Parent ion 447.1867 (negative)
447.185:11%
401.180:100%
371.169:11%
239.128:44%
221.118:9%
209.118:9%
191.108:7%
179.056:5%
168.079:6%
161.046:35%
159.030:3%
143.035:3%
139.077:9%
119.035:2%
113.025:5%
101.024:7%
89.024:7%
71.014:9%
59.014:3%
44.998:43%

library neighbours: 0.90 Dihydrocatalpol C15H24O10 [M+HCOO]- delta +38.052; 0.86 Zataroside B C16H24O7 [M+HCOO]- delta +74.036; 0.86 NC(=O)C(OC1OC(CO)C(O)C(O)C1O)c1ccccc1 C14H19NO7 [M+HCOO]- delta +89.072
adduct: [M+HCOO]-
candidate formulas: C19H30O9 (-1.2 ppm), C20H31FO5S (+2.2 ppm), C17H36Cl2N2O2S (+2.6 ppm), C12H30N6O7S (-2.9 ppm); 51 CHNOPSFCl formulas within 5 ppm
formula: C19H30O9
fragments: 401.180 C19H29O9-; 239.128 C13H19O4-; 44.998 CHO2-
name: Spionoside B
smiles: CC(C=CC1(O)C2(C)COC1(C)CC(=O)C2)OC1OC(CO)C(O)C(O)C1O
main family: Capparaceae
instrument: Orbitrap ID-X
collision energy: NCE 20
